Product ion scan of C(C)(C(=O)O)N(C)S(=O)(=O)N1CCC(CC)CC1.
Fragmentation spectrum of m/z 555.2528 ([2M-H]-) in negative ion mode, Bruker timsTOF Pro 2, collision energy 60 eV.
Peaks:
strong (>30%): 176.075 [C7H14NO2S-] 205.101 [C8H17N2O2S-]
medium (5-30%): 64.971 [HO2S-]
weak (<5%): 63.961 [O2S-] 207.096
CCS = 223.3
